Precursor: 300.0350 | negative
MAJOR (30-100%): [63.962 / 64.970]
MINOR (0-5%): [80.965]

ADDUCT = [M-H]-
CANDIDATE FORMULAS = C12H12FNO5S (+0.8 ppm), C10H14F3NO2S2 (+1.6 ppm), C13H8FN5OS (-3.6 ppm), C13H14ClFNO2P (-4.0 ppm); 26 CHNOPSFCl formulas within 5 ppm
FORMULA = C12H12FNO5S
SMILES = O=C(O)c1cc(F)cc(S(=O)(=O)N2CCOC3CC32)c1
INSTRUMENT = Orbitrap ID-X
COLLISION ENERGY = 60% (normalized)
